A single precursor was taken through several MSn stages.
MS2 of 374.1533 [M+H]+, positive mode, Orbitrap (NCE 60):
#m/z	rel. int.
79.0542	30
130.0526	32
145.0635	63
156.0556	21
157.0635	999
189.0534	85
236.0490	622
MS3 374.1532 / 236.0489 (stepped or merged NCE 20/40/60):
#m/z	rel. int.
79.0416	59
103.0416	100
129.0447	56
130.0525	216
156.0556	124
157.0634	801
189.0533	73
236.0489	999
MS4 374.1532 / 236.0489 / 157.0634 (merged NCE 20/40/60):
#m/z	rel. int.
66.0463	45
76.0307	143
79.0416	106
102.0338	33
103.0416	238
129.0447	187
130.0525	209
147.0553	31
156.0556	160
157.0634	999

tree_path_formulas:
C19H24N3O3S+, minus C9H14O gives C10H10N3O2S+, minus CH3O2S gives C9H7N3+
Formula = C19H23N3O3S
Smiles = CS(=O)(=O)c1ccc2ncnc(N3CC4(CCOCC4)C3C3CC3)c2c1
